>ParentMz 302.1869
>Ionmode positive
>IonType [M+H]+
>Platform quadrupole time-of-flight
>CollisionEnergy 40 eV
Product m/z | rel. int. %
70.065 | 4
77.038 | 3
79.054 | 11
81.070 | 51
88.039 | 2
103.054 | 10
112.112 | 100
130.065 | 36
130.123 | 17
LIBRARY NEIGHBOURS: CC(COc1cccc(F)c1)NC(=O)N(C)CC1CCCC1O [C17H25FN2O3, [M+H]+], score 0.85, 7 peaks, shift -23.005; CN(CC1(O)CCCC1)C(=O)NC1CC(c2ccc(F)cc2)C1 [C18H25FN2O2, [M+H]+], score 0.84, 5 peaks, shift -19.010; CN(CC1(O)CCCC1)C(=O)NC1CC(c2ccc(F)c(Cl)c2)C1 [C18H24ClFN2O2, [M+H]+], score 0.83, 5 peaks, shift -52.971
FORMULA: C17H23N3O2
FRAGMENTS: 130.065 C9H8N+; 112.112 C7H14N+; 81.070 C6H9+
DIAGNOSTIC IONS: 77.038 = phenyl
RDBE: 8
GROUPS: alcohol; nitrile; urea; benzene ring
SMILES: CC(NC(=O)N(C)CC1CCCC1O)c1cccc(C#N)c1
